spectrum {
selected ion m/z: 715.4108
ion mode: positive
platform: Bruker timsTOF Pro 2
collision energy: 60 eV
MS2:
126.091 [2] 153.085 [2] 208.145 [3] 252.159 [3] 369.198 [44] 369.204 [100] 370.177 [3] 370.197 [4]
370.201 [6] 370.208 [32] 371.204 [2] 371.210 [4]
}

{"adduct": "[2M+Na]+", "formula": "C17H26N6O2", "smiles": "CCN1CCOC(CNC(=O)Cc2nc[nH]c2C)C1c1ccnn1C"}
